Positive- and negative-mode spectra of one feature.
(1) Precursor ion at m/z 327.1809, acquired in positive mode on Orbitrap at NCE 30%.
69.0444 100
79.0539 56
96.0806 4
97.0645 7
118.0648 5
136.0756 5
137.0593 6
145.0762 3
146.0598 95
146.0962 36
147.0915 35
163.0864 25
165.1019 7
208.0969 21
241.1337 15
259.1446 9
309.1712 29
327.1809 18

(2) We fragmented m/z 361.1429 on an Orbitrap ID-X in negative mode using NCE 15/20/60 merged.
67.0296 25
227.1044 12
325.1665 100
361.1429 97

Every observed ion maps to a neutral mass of 326.1736 from 327.1809 as [M+H]+; 326.1735 from 361.1429 as [M+Cl]-.
- Neutral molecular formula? C18H22N4O2
- MS2 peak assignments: from the [M+Cl]- precursor, 325.1665 C18H21N4O2-; 67.0296 C3H3N2-
- Which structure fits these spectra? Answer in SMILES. O=C(NC1CC(Cn2cccn2)CC1O)c1ccnc2c1CCC2
